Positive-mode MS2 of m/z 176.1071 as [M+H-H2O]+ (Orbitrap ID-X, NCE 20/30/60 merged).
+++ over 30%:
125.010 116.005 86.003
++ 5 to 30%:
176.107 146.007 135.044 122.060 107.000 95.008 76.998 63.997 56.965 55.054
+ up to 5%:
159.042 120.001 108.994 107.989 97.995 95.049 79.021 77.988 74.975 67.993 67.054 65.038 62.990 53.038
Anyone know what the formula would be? C11H15NO2
Functional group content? carboxylic acid
Give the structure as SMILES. Cc1cc(C(=O)O)c(C)n1CC1CC1
